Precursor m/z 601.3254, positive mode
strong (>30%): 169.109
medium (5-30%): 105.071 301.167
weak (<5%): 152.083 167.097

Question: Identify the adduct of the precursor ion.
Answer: [2M+H]+
Question: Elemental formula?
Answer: C16H20N4O2
Question: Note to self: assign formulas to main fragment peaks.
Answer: 301.167 C16H21N4O2+, 169.109 C7H13N4O+, 105.071 C8H9+
Question: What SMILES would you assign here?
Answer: O=C(CCc1ccccc1)N1CCC(c2nc(=O)[nH][nH]2)CC1
Question: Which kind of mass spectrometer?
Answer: Bruker timsTOF Pro 2
Question: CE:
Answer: 60 eV
Question: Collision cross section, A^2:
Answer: 230.6
